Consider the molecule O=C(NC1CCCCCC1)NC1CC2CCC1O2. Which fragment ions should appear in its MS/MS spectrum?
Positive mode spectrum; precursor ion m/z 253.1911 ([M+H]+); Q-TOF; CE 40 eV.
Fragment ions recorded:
# MAJOR (> 30 %)
114.091 97.065 96.081 79.054
# MODERATE (5–30 %)
97.101 77.038 72.044 70.065 67.054
# MINOR (≤ 5 %)
69.070 68.049
